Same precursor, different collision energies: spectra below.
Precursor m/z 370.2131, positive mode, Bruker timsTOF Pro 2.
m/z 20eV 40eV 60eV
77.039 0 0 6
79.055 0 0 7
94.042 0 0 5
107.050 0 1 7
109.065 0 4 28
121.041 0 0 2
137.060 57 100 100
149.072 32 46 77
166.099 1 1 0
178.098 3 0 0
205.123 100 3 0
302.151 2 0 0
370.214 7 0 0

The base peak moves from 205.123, C13H17O2+, at the lowest energy to 137.060, C8H9O2+, at the highest.
{"adduct": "[M+H]+", "fragments": "205.123 C13H17O2+, 149.072 C8H9N2O+, 137.060 C8H9O2+, 109.065 C7H9O+", "formula": "C21H27N3O3", "smiles": "COc1ccc(CNC(=O)c2cnn3c2CCCC3)c(OC2CCCC2)c1"}
